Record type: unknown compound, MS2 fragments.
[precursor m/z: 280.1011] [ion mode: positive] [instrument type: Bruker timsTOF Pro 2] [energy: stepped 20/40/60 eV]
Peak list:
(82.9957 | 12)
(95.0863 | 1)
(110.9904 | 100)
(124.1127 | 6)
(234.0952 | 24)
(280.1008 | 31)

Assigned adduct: [M+H]+. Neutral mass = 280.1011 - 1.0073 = 279.0938 Da.
The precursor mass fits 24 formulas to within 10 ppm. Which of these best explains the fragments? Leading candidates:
C11H18FNO4S -0.8 ppm, 100%
C14H17NO3S +3.3 ppm, 100%
C8H18N5O2PS +7.0 ppm, 100%
Tie-break: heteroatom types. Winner C14H17NO3S (+3.3 ppm, RDBE 7); runner-up C11H18FNO4S needs more element kinds.
What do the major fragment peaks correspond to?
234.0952 C13H16NOS+, loss of formic acid (or H2O + CO) (CH2O2)
124.1127 C8H14N+, loss of C6H4O3S
110.9904 C5H3OS+, loss of C9H15NO2
82.9957 C4H3S+, loss of C10H15NO3
Putative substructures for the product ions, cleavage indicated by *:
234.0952 *C12CCCCC1CN(C(=O)c1ccsc1)C2
124.1127 *N1CC2CCCCC2(*)C1
110.9904 *C(=O)c1ccsc1
82.9957 *c1ccsc1
Compound: O=C(c1ccsc1)N1CC2CCCCC2(C(=O)O)C1; Formula: C14H17NO3S
